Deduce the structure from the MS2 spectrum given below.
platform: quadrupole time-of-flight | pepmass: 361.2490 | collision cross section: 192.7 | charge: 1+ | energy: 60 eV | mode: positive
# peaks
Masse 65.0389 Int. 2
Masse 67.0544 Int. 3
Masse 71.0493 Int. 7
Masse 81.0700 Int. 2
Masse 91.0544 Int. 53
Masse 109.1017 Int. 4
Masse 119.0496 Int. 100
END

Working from [M+H]+: M = 361.2490 - 1.0073 = 360.2417 Da.
Of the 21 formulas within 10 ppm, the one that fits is C21H32N2O3 (+1.2 ppm, RDBE 7).
Consistent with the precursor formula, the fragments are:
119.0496 C8H7O+, loss of C13H26N2O2
109.1017 C8H13+, loss of C13H20N2O3
91.0544 C7H7+, loss of C14H26N2O3
71.0493 C4H7O+, loss of C17H26N2O2
67.0544 C5H7+, loss of C16H26N2O3
Fragment-to-structure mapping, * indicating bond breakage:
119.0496 *C(=O)c1ccc(C)cc1
91.0544 *c1ccc(C)cc1
71.0493 *C1CCCO1
Output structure Cc1ccc(C(=O)NC(C(=O)NC(C)CCC2CCCO2)C(C)C)cc1, formula C21H32N2O3.
